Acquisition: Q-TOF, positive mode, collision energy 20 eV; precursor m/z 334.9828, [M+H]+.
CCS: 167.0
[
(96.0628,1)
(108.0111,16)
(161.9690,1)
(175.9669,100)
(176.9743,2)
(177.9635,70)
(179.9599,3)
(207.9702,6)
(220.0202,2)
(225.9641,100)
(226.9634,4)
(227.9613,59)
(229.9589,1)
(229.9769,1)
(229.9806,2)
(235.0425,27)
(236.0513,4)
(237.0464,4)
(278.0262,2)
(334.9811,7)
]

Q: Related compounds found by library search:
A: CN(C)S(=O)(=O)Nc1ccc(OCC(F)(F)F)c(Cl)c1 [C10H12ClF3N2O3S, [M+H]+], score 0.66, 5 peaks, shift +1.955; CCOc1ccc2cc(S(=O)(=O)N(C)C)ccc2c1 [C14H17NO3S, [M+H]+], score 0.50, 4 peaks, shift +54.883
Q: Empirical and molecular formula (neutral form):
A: C9H10Cl2F2N2O3S
Q: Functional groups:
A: aniline nitrogen; sulfonamide; benzene ring; aryl chloride
Q: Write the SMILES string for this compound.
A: CN(C)S(=O)(=O)Nc1cc(Cl)c(OC(F)F)c(Cl)c1
